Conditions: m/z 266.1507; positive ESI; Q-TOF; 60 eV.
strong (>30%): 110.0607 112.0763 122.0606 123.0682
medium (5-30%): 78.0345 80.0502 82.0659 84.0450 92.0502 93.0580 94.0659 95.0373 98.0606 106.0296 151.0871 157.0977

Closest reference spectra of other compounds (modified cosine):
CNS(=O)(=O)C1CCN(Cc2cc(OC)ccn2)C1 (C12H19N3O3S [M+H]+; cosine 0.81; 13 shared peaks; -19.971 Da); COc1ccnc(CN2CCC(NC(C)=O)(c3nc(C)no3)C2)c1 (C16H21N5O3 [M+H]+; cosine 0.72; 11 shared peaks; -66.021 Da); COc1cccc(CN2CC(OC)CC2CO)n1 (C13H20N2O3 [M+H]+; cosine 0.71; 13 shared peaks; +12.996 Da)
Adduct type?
[M+H]+
Proposed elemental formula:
C13H19N3O3
Assigned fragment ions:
123.0682 C7H9NO+; 122.0606 C7H8NO+; 112.0763 C6H10NO+; 110.0607 C6H8NO+; 94.0659 C6H8N+
List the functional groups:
amide; alcohol; methoxy; tertiary amine; pyridine; piperidine
Deduced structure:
COc1ccnc(CN2CCC(O)(C(N)=O)CC2)c1
